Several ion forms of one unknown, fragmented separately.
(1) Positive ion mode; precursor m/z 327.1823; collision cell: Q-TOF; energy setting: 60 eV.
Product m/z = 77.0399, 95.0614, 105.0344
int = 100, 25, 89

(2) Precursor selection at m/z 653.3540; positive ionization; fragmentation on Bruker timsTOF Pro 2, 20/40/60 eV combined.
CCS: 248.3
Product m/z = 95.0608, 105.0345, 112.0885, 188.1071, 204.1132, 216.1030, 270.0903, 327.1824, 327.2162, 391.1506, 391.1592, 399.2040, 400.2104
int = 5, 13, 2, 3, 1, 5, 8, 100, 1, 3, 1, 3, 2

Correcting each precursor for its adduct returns 326.1750 from 327.1823 as [M+H]+, 326.1734 from 653.3540 as [2M+H]+.
formula: C18H22N4O2
fragments: from the [M+H]+ precursor, 105.0344 C7H5O+; 95.0614 C5H7N2+; 77.0399 C6H5+
name: 1-benzoyl-N-[(1-methyl-1H-pyrazol-5-yl)methyl]piperidine-4-carboxamide
smiles: C(=O)(NCc1ccnn1C)C1CCN(C(=O)c2ccccc2)CC1
